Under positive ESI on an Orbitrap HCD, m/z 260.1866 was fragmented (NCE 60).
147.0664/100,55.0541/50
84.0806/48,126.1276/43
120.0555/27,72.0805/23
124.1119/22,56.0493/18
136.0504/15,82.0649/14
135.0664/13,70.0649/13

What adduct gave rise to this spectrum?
[M+H]+
Formula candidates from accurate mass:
C14H21N5 (-1.4 ppm), C13H25NO4 (+3.7 ppm)
State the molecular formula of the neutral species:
C14H21N5
Exercise: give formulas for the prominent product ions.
147.0664 C7H7N4+; 126.1276 C8H16N+; 120.0555 C6H6N3+; 84.0806 C5H10N+; 55.0541 C4H7+
Resolved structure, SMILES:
C(C)CN1CCC(CNc2nccc3[nH]cnc23)C1
Compound:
N-[(1-propylpyrrolidin-3-yl)methyl]-3H-imidazo[4,5-c]pyridin-4-amine
